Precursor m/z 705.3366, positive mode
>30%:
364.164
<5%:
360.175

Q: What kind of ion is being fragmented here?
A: [2M+Na]+
Q: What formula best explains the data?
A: C19H23N3O3
Q: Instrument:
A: Bruker timsTOF Pro 2
Q: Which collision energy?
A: 20 eV
Q: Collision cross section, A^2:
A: 271.9
